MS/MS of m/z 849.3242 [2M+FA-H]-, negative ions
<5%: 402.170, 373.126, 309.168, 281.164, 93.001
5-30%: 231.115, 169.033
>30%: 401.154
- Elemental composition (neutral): C21H26N2O4S
- Propose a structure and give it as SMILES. CCC(C)NC(=O)c1ccc(CNC(=O)c2ccccc2S(=O)(=O)CC)cc1
- MS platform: Bruker timsTOF Pro 2
- Collision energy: 20/40/60 eV combined
- CCS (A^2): 282.9
